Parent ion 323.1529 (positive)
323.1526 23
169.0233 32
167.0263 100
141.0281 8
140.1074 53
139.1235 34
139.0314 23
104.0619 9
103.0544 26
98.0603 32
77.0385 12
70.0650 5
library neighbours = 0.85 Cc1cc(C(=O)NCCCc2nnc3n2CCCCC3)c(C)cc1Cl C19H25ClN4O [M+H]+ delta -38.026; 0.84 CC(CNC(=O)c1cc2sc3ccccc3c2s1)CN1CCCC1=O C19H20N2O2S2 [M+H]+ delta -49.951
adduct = [M+H]+
formula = C17H23ClN2O2
precursor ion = C17H24ClN2O2+
groups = amide, lactam, benzene ring, aryl chloride
smiles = Cc1cc(Cl)c(C(=O)NC(C)CCN2CCCC2=O)cc1C
instrument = Bruker timsTOF Pro 2
collision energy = stepped 20/40/60 eV
ccs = 178.5
